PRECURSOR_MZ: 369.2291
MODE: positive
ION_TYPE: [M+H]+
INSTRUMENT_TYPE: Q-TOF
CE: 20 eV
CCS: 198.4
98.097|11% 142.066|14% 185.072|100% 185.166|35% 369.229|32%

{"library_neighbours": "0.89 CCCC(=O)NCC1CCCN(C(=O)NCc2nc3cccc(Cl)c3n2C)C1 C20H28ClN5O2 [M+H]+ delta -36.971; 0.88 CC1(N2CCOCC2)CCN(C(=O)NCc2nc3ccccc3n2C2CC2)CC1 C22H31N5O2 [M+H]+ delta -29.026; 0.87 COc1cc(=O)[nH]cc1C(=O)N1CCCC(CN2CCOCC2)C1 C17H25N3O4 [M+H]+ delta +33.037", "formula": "C21H28N4O2", "fragments": "185.166 C10H21N2O+, 185.072 C11H9N2O+, 142.066 C10H8N+, 98.097 C6H12N+", "smiles": "O=C(NCc1cccc2cccnc12)N1CCC(CN2CCOCC2)CC1"}
